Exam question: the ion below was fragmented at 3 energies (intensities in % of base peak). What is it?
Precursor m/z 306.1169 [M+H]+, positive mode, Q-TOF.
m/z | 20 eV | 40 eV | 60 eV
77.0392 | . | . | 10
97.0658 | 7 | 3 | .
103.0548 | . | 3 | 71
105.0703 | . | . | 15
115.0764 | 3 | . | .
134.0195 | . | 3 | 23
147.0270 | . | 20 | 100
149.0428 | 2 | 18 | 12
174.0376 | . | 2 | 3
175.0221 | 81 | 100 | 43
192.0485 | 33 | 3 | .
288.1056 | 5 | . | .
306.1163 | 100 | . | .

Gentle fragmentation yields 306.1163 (C16H20NO3S+) as the main ion, while stronger fragmentation makes 147.0270 (C9H7S+) the main ion.
FRAGMENTS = 192.0485 C10H10NOS+, 175.0221 C10H7OS+, 149.0428 C9H9S+, 147.0270 C9H7S+, 134.0195 C8H6S+, 77.0392 C6H5+
FORMULA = C16H19NO3S
SMILES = Cc1ccc2sc(C(=O)NC3(CCO)CCOC3)cc2c1
